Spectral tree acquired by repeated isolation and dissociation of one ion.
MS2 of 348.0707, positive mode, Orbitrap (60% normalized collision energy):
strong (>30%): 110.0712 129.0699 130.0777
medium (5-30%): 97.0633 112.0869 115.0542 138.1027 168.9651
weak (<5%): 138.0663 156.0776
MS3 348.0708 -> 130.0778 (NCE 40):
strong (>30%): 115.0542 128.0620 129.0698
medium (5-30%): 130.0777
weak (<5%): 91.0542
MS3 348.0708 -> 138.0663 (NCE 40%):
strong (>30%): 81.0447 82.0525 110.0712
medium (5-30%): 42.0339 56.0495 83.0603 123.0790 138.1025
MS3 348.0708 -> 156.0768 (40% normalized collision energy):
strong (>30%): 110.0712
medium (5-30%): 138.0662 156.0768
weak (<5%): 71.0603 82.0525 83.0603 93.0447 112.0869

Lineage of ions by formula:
C16H19BrN3O+ -(C6H9BrN3O)-> C10H10+
C16H19BrN3O+ -(C10H11Br)-> C6H8N3O+
{"adduct": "[M+H]+", "formula": "C16H18BrN3O", "smiles": "CN(C(=O)C1(Cc2ccccc2Br)CC1)c1ccn(C)n1"}
